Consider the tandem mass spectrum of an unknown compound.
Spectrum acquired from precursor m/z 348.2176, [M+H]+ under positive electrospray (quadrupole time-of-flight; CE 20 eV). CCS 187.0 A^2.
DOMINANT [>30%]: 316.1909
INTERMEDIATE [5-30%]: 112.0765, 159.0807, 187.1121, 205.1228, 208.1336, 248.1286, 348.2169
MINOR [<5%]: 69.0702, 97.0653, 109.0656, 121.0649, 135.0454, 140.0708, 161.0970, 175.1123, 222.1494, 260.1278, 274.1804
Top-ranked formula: C20H29NO4
Present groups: amide; methoxy; benzene ring
Annotation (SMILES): COc1ccc(C2(CNC(=O)CC3(OC)CCC3)CCOCC2)cc1
